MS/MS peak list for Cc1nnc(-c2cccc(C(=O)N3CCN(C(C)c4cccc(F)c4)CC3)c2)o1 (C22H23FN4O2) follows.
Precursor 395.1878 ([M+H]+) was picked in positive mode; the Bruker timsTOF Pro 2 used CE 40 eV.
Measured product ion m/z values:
m/z 77.039 (3) = C6H5+, 103.054 (17) = C8H7+, 118.029 (2) = C7H4NO+, 123.061 (53) = C8H8F+, 159.056 (6) = C9H7N2O+, 187.051 (100) = C10H7N2O2+, 230.093 (6) = C12H12N3O2+, 273.135 (11) = C14H17N4O2+.
Ion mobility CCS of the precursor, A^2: 201.0
